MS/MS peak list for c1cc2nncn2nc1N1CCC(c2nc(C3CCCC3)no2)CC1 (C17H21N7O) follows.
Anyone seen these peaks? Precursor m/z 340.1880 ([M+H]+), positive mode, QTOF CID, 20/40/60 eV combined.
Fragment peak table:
msms = [(340.1890,1.00),(272.1262,0.31),(202.1090,0.22),(193.1028,0.18),(150.0779,0.52),(148.0622,0.29),(139.0557,0.46),(121.0512,0.18)]
CCS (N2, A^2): 187.1
